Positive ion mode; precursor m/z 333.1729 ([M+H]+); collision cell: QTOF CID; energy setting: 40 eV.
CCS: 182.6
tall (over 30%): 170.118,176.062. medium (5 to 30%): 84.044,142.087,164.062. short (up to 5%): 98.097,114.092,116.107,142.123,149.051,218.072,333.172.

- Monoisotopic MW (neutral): 332.1649
- Can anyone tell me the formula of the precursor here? C17H22FN4O2+
- Which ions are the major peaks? 176.062 C9H7FN3+, 170.118 C9H16NO2+, 84.044 C4H6NO+
- Determine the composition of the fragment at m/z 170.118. C9H16NO2+
- Assign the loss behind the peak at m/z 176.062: C8H15NO2
- Top-ranked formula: C17H21FN4O2
- Unsaturation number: 9
- Structural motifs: amide, aniline nitrogen, benzene ring, morpholine, pyrimidine, aryl fluoride
- Identify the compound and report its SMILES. c1cc(F)c2c(NCCC(=O)N3CC(C)OC(C)C3)ncnc2c1
